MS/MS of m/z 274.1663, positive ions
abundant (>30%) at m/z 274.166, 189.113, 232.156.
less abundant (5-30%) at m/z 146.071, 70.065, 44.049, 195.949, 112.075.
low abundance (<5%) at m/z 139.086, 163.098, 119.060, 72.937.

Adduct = [M+H]+
Neutral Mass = 273.1590
Formula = C14H19N5O
Rdbe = 8
Smiles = CC(=O)N1CCN(c2ncnc3[nH]c(C)c(C)c23)CC1
Instrument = Orbitrap ID-X, MSn scans merged into one pseudo-MS2
Collision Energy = merged NCE 15/20/30/40/60
